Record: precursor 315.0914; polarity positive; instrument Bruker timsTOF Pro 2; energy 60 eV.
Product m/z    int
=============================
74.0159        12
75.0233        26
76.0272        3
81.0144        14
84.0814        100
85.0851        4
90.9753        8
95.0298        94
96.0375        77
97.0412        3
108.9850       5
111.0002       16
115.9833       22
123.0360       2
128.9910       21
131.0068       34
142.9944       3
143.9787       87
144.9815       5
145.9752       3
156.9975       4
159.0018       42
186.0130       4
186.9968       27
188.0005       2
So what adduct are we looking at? [M+H]+
What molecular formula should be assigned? C14H16ClFN2O3
Q: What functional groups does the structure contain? amide, lactam, methoxy, benzene ring, aryl fluoride, aryl chloride
Annotated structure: N1CCCCC(NC(=O)c2cc(OC)cc(Cl)c2F)C1=O
Which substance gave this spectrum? 3-chloro-2-fluoro-5-methoxy-N-(2-oxoazepan-3-yl)benzamide
